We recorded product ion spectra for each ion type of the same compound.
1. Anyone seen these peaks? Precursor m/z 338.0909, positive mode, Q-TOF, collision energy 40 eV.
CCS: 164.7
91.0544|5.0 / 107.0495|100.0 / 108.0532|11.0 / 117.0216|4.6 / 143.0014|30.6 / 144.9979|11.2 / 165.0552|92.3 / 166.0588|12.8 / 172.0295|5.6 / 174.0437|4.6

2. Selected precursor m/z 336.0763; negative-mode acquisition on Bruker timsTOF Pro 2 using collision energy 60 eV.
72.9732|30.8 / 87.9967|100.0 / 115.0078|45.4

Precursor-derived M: 337.0836 from 338.0909 as [M+H]+, 337.0836 from 336.0763 as [M-H]-.
MolecularFormula:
C15H16ClN3O4
Which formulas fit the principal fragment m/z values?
from the [M+H]+ precursor, 174.0437 C6H9ClN3O+; 165.0552 C9H9O3+; 143.0014 C5H4ClN2O+; 107.0495 C7H7O+; 91.0544 C7H7+
Annotated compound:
2-(4-{[1-(4-chloro-1-methyl-1H-pyrazol-5-yl)-N-methylformamido]methyl}phenoxy)acetic acid
Compound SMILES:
CN(Cc1ccc(OCC(=O)O)cc1)C(=O)c1c(Cl)cnn1C
